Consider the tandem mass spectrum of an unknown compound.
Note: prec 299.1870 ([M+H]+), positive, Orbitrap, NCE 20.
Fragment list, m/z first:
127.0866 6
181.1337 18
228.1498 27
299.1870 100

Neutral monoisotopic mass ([M+H]+): 299.1870 - 1.0073 = 298.1797 Da
Neutral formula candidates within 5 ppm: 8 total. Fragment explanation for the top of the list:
C17H22N4O +1.2 ppm, 100%
C14H23FN4O2 -2.6 ppm, 46%
C9H26N6O3S +3.4 ppm, 54%
C15H27N2O2P -4.3 ppm, 46%
With C17H22N4O, the peak at m/z 181.1337 becomes C10H17N2O+; with C9H26N6O3S it stays unassigned.
The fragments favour C17H22N4O (+1.2 ppm; RDBE 9).
Subformula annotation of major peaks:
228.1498 C14H18N3+, loss of C3H5NO
181.1337 C10H17N2O+, loss of C7H6N2
127.0866 C6H11N2O+, loss of C11H12N2
We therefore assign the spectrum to CN1CCC(N2CCC(c3c[nH]c4ncccc34)CC2)C1=O, a compound of formula C17H22N4O.
